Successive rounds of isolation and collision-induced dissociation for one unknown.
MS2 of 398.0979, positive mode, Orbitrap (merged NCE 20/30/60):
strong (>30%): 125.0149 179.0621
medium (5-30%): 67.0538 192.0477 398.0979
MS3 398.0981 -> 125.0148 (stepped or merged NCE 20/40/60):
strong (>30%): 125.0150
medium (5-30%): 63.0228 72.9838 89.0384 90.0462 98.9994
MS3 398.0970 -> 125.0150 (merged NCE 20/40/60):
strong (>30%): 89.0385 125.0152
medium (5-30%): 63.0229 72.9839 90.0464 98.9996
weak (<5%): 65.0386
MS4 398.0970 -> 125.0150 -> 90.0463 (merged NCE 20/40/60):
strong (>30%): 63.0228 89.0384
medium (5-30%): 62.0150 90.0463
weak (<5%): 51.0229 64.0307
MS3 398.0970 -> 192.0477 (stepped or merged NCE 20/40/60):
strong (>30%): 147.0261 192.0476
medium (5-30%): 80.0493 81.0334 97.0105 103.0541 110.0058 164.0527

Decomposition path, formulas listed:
C22H21ClNO2S+ -(C15H15NO2S)-> C7H6Cl+ -(Cl)-> C7H6+
C22H21ClNO2S+ -(C12H11ClO)-> C10H10NOS+
Adduct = [M+H-H2O]+
Formula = C22H22ClNO3S
Smiles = O=C(NCC(O)(c1ccsc1)c1ccco1)C1(c2ccc(Cl)cc2)CCCC1
